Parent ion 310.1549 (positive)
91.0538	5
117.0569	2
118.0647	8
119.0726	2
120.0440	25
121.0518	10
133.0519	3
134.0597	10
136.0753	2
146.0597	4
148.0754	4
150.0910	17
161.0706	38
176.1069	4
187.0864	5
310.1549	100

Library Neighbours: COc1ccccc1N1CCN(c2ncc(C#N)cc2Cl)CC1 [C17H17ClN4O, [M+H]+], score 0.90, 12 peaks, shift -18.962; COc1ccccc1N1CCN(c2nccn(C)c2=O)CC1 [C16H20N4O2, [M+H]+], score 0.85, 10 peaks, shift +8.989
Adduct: [M+H]+
Formula: C18H19N3O2
Fragments: 161.0706 C9H9N2O+; 150.0910 C9H12NO+; 120.0440 C7H6NO+
Rdbe: 11
Groups: methoxy; aniline nitrogen; benzene ring; piperazine
Smiles: c1ccc2oc(N3CCN(c4ccccc4OC)CC3)nc2c1
Instrument: Orbitrap ID-X
Collision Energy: NCE 20/45/60 merged
